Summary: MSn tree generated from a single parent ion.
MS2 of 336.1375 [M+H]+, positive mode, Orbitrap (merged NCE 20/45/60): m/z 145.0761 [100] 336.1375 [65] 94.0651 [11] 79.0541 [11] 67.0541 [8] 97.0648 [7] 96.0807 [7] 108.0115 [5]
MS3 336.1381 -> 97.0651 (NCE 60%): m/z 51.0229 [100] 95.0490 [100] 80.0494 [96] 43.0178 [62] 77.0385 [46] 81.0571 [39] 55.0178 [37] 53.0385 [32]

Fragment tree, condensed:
C16H22N3O3S+ -(C10H13N3O2S)-> C6H9O+
Question: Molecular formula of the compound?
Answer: C16H21N3O3S
Question: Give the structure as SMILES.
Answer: CS(=O)(=O)NC1CC(Cn2ccnc2-c2ccccc2)CC1O
